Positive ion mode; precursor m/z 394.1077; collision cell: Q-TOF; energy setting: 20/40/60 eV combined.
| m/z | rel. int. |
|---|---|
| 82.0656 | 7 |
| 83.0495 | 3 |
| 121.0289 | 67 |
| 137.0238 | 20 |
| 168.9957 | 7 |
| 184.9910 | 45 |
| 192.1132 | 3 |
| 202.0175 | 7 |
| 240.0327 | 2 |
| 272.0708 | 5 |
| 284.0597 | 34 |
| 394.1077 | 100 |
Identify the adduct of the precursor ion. [M+H]+
Neutral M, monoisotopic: 393.0995
Chemical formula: C17H19N3O6S
Structure, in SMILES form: O=S(=O)(NCC1CCC(c2nc(C3CC3)no2)O1)c1ccc2c(c1)OCO2
